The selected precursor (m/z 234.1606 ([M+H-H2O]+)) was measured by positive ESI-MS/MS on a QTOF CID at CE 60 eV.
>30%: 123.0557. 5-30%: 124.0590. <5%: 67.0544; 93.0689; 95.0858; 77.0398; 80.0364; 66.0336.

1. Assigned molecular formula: C13H21N3O2
2. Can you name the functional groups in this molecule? amide, alcohol, pyrazole
3. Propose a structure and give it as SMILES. Cc1cc(C(=O)NCC2CCCCC2O)nn1C
4. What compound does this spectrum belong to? N-{[(1S,2R)-2-hydroxycyclohexyl]methyl}-1,5-dimethyl-1H-pyrazole-3-carboxamide
